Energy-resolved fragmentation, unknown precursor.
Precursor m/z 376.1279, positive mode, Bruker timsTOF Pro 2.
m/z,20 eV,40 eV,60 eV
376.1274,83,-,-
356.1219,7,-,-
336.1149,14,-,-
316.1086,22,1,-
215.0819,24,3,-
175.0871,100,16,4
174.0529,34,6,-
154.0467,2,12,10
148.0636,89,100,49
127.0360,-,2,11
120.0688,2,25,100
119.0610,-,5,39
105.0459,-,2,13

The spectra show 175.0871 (C10H11N2O+) as the strongest signal at low energy, with 120.0688 (C7H8N2+) taking its place at high energy.
1. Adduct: [M+H]+
2. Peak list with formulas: 336.1149 C19H15FN3O2+, 316.1086 C19H14N3O2+, 215.0819 C12H11N2O2+, 175.0871 C10H11N2O+, 174.0529 C8H7F3N+, 154.0467 C8H6F2N+, 148.0636 C8H8N2O+, 120.0688 C7H8N2+
3. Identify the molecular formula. C19H16F3N3O2
4. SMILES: O=C1Cc2cc(NC3CCN(c4ccccc4C(F)(F)F)C3=O)ccc2N1
